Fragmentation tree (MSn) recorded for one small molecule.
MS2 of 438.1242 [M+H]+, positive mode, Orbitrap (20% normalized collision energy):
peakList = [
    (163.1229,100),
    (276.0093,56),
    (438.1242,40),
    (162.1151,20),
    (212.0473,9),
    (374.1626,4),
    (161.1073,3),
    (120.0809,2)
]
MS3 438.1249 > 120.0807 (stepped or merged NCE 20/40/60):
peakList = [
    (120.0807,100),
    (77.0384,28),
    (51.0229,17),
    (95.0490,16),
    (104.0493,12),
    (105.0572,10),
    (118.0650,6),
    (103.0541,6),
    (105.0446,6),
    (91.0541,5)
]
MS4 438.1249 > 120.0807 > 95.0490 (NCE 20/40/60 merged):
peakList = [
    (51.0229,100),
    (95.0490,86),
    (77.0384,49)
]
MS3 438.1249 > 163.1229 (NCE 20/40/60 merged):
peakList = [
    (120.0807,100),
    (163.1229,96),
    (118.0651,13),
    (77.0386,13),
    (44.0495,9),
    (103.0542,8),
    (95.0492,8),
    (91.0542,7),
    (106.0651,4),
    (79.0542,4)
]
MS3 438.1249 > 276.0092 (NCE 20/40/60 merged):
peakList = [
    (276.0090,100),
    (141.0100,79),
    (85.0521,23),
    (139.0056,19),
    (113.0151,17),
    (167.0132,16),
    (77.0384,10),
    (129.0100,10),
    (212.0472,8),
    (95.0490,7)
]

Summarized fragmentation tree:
C20H25ClN3O4S+ -(C12H15ClN2O4S)-> C8H10N+
C20H25ClN3O4S+ -(C10H10ClNO4S)-> C10H15N2+
C20H25ClN3O4S+ -(C10H14N2)-> C10H11ClNO4S+
FORMULA	C20H24ClN3O4S
SMILES	Clc1ccc(OCC(=O)NCCS(=O)(=O)N2CCN(c3ccccc3)CC2)cc1
